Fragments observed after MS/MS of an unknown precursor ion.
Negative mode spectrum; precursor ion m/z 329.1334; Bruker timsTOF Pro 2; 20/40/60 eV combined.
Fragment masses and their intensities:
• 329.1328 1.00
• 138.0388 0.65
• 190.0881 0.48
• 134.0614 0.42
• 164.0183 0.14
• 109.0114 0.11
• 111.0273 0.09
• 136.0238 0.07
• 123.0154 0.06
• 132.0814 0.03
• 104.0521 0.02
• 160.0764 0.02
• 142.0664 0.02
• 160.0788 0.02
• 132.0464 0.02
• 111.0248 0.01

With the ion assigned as [M-H]-, the free molecule has mass 329.1334 + 1.0073 = 330.1407.
We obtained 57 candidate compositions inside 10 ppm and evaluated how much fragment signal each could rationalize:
C11H22N8S2 -0.6 ppm, 99%
C18H22N2O2S +1.4 ppm, 100%
C11H19FN8OS +6.1 ppm, 100%
Tie-break: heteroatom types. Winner C18H22N2O2S (+1.4 ppm, RDBE 9); runner-up C11H19FN8OS needs more element kinds.
Diagnostic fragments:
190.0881 C11H12NO2-, loss of C7H9NS
164.0183 C8H6NOS-, loss of C10H15NO
138.0388 C7H8NS-, loss of C11H13NO2
136.0238 C7H6NS-, loss of C11H15NO2
134.0614 C8H8NO-, loss of C10H13NOS
111.0273 C6H7S-, loss of C12H14N2O2
109.0114 C6H5S-, loss of C12H16N2O2
Cleavage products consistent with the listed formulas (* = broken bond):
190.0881 *C(=O)NC(CCCO)c1ccccc1
164.0183 *C(=O)N1CCc2sccc2C1
138.0388 *N1CCc2sccc2C1
136.0238 *N1CCc2sccc2C1
The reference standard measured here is N-(4-hydroxy-1-phenylbutyl)-4H,5H,6H,7H-thieno[3,2-c]pyridine-5-carboxamide, C18H22N2O2S, O=C(NC(CCCO)c1ccccc1)N1CCc2sccc2C1.
